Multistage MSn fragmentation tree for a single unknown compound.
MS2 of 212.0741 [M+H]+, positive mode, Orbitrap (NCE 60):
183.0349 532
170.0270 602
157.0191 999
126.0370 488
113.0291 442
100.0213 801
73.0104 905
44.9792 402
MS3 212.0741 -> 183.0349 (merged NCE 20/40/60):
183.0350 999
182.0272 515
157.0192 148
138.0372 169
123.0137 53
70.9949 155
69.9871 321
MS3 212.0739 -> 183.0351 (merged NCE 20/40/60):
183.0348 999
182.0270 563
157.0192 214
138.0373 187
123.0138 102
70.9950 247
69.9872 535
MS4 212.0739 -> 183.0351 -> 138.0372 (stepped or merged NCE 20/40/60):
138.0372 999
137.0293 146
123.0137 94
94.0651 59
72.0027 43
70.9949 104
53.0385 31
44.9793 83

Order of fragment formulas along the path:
C10H14NO2S+ -(C2H5)-> C8H9NO2S+ -(CHO2)-> C7H8NS+
Top-ranked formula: C10H13NO2S. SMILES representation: Cc1nc(C2CCCC2)sc1C(=O)O.
